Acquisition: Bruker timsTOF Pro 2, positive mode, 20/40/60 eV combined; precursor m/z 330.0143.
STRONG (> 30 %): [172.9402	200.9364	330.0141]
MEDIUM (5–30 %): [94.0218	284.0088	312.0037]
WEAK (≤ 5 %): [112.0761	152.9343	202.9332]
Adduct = [M+H]+
Neutral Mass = 329.0063
Formula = C13H13BrFNO3
Fragments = 284.0088 C12H12BrFNO+, 200.9364 C7H3BrFO+, 172.9402 C6H3BrF+
Smiles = O=C(O)C1CCN(C(=O)c2cc(F)cc(Br)c2)CC1
